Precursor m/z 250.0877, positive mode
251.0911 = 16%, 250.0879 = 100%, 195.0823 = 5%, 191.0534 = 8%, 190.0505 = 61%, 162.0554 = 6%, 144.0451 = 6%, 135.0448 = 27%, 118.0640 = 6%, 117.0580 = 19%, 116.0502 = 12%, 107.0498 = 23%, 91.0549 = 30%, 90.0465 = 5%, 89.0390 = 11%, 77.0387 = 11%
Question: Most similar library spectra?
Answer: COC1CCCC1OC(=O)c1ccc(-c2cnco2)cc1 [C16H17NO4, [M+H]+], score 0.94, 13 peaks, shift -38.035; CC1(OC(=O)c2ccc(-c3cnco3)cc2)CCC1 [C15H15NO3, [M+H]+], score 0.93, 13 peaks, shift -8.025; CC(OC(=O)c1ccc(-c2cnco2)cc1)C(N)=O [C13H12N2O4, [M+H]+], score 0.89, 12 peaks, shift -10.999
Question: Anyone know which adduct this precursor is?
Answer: [M+H]+
Question: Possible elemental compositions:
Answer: C13H12FNO3 (+1.2 ppm), C10H17Cl2N3 (+1.9 ppm), C11H14F3NS (+2.1 ppm); 19 CHNOPSFCl formulas within 10 ppm
Question: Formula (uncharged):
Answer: C13H12FNO3
Question: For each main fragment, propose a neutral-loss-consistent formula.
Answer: 190.0505 C10H8NO3+, 162.0554 C9H8NO2+, 107.0498 C4H8FO2+, 90.0465 C7H6+, 89.0390 C7H5+, 77.0387 C6H5+
Question: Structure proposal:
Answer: O=C(OCCCF)c1ccc(-c2cnco2)cc1
Question: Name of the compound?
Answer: 3-fluoropropyl 4-(1,3-oxazol-5-yl)benzoate
Question: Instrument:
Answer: Bruker timsTOF Pro 2
Question: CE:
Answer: 20/40/60 eV combined
Question: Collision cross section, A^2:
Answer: 166.1
